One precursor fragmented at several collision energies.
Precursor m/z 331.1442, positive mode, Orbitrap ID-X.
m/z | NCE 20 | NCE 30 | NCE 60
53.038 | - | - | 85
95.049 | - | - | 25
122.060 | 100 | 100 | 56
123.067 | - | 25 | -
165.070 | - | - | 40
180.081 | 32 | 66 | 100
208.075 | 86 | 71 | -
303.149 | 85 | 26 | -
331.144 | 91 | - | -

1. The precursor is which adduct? [M+H-H2O]+
2. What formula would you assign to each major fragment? 303.149 C20H19N2O+; 122.060 C7H8NO+; 95.049 C6H7O+
3. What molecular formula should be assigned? C21H20N2O3
4. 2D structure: c1c(C=NNC(=O)COc2ccc3ccccc3c2)cccc1OCC
5. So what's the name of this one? N'-(3-ethoxybenzylidene)-2-(2-naphthyloxy)acetohydrazide
